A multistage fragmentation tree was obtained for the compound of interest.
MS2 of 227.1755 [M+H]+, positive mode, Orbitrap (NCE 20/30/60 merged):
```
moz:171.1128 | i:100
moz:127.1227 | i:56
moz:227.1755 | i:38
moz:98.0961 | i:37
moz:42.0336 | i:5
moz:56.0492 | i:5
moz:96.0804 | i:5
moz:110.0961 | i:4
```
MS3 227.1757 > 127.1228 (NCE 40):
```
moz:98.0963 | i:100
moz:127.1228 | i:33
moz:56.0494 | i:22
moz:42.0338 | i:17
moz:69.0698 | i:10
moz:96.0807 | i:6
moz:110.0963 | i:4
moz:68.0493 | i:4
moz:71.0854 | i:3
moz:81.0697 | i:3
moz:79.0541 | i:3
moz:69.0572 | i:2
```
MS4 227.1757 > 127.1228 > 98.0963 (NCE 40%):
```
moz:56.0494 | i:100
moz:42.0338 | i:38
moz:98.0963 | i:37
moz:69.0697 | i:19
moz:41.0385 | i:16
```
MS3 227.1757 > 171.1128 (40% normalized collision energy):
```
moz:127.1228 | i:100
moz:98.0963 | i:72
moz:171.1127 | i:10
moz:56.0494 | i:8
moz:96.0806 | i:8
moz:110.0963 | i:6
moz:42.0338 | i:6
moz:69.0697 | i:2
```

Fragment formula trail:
C12H23N2O2+ -(C5H8O2)-> C7H15N2+ -(CH3N)-> C6H12N+
C12H23N2O2+ -(C4H8)-> C8H15N2O2+
Question: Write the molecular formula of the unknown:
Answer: C12H22N2O2
Question: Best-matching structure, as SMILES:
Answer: CC(C)(C)OC(=O)N1CC2(CCNCC2)C1
